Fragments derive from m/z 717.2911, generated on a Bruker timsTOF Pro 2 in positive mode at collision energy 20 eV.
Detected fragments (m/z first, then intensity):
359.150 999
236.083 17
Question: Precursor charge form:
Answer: [2M+H]+
Question: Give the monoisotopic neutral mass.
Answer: 358.1430
Question: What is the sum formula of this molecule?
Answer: C21H18N4O2
Question: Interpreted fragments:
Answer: 359.150 C21H19N4O2+
Question: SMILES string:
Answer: COc1ccccc1NC(=O)c1ccc(Cn2nnc3ccccc32)cc1
Question: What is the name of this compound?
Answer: 4-(1H-1,2,3-benzotriazol-1-ylmethyl)-N-(2-methoxyphenyl)benzamide
